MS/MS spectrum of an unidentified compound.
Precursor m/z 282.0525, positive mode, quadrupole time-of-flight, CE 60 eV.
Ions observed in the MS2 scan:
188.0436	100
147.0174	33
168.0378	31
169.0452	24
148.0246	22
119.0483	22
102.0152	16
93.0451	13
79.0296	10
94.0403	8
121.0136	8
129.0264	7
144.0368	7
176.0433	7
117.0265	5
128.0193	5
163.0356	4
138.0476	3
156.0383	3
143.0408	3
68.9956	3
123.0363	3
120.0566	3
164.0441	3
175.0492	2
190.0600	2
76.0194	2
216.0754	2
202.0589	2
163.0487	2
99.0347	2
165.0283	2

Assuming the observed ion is [M+H]+, M is 282.0525 - 1.0073 = 281.0452 Da.
Mass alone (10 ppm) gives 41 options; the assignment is C9H10F3N3O2S, error +2.3 ppm, RDBE 5.
Observed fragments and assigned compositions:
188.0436 C7H5F3N3+, loss of C2H6O2S
176.0433 C6H5F3N3+, loss of C3H6O2S
147.0174 C5H2F3N2+, loss of C4H9NO2S
144.0368 C5H4F2N3+, loss of C4H7FO2S
129.0264 C5H3F2N2+, loss of C4H8FNO2S
94.0403 C4H4N3+, loss of C5H7F3O2S
79.0296 C4H3N2+, loss of C5H8F3NO2S
Q: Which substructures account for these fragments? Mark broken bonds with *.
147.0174 *c1nccc(C(F)(F)F)n1
79.0296 *c1ccnc(*)n1
This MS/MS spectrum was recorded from O=S1(=O)CCN(c2nccc(C(F)(F)F)n2)CC1, which has the formula C9H10F3N3O2S.
